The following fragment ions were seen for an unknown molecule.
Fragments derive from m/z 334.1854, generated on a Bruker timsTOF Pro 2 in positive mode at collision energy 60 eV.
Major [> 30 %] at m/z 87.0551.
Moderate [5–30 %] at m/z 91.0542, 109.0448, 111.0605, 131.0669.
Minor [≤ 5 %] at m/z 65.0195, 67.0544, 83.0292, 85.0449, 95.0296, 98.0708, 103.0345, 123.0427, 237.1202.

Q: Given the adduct [M+H]+, what is the neutral mass? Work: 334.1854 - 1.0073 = 333.1781 Da.
Of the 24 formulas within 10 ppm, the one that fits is C14H22F3N5O (+1.4 ppm, RDBE 5).
Top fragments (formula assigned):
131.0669 C7H9F2+, loss of C7H14FN5O
111.0605 C7H8F+, loss of C7H15F2N5O
109.0448 C7H6F+, loss of C7H17F2N5O
87.0551 C3H7N2O+, loss of C11H16F3N3
67.0544 C5H7+, loss of C9H16F3N5O
Compound: CCc1nncn1CCNC(=O)NC1CCCC(C(F)(F)F)C1; Formula: C14H22F3N5O
